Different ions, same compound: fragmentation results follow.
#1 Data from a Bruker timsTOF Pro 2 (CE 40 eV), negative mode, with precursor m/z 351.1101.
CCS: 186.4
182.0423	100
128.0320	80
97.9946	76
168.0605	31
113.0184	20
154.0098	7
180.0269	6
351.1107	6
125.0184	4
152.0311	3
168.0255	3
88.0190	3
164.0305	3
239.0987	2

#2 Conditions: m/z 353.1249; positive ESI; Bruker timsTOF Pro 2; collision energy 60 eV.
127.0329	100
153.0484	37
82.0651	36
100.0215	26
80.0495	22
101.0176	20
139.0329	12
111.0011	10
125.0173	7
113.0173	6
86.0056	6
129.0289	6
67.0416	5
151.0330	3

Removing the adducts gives 352.1174 from 351.1101 as [M-H]-; 352.1176 from 353.1249 as [M+H]+.
formula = C16H18F2N4OS
fragments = from the [M-H]- precursor, 182.0423 C9H6F2NO-, 168.0605 C7H10N3S-, 128.0320 C6H4F2N-, 113.0184 C4H5N2S-, 97.9946 C3H2N2S-
smiles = N1(c2nccs2)CCN(CCC(=O)Nc2ccc(F)c(F)c2)CC1
